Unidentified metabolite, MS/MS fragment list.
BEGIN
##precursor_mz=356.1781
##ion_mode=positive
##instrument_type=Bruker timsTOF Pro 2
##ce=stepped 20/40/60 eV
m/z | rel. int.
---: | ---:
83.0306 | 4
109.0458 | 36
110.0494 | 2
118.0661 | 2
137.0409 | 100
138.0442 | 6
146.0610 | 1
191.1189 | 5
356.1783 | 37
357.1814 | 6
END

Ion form [M+H]+; neutral M computed as 356.1781 - 1.0073 = 355.1708.
Formula: C20H22FN3O2, +3.4 ppm, RDBE 11 (one of 47 candidates at 10 ppm).
Fragment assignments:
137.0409 C8H6FO+, loss of C12H17N3O
109.0458 C7H6F+, loss of C13H17N3O2; fluorobenzyl
Match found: C20H22FN3O2 / CCN1C(=O)CC(CNC(=O)c2ccc(F)cc2C)C1c1cccnc1
